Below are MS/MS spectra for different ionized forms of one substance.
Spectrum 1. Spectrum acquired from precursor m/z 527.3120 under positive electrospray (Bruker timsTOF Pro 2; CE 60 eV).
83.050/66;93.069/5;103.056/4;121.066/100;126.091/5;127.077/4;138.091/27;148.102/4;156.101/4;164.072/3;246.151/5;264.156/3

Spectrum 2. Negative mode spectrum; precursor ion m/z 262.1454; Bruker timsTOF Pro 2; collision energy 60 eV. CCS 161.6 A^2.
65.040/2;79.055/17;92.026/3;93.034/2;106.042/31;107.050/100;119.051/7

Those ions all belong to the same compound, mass 263.1524 from 527.3120 as [2M+H]+, 263.1527 from 262.1454 as [M-H]-.
formula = C15H21NO3
fragments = from the [M-H]- precursor, 119.051 C8H7O-, 107.050 C7H7O-, 106.042 C7H6O-, 92.026 C6H4O-, 79.055 C6H7-
smiles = C1COCCC1CC(=O)NCCc1cccc(O)c1
name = N-[2-(3-hydroxyphenyl)ethyl]-2-(oxan-4-yl)acetamide
